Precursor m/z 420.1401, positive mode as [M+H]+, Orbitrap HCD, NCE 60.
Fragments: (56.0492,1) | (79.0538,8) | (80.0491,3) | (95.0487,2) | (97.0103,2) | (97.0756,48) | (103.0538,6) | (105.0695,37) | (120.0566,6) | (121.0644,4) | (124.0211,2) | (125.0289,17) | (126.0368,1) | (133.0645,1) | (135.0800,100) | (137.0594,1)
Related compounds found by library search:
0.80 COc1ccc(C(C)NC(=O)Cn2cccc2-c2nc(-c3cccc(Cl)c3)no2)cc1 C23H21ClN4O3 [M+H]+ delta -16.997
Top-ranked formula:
C20H25N3O3S2
Suggested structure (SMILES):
COc1ccc(CCS(=O)(=O)NCC(c2ccsc2)n2nc(C)cc2C)cc1
